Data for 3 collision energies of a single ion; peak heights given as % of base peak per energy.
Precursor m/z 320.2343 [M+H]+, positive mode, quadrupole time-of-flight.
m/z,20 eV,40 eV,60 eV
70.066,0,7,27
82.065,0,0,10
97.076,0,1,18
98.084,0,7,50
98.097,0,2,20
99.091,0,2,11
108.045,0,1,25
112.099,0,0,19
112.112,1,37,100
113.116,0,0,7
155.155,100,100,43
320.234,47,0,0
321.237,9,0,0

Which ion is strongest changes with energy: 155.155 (C9H19N2+) at the low end, 112.112 (C7H14N+) at the high end.
- Write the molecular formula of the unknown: C18H29N3O2
- Proposed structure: CC(C)C(C(=O)Nc1ccc(OCC)cc1)N1CCN(C)CC1
